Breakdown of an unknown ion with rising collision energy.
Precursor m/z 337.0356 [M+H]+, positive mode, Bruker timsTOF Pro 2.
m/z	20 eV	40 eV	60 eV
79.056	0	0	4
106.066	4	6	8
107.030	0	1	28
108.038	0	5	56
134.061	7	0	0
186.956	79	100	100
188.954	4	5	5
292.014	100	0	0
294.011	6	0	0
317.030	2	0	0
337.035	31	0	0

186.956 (C7H5BrF+) becomes the base peak at high energy, while 292.014 (C14H12BrFN+) holds that role at low energy.
- Fragment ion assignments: 292.014 C14H12BrFN+; 186.956 C7H5BrF+; 108.038 C7H5F+; 107.030 C7H4F+
- Neutral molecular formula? C15H14BrFN2O
- Which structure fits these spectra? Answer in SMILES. NC(=O)C(NCc1ccc(F)cc1Br)c1ccccc1
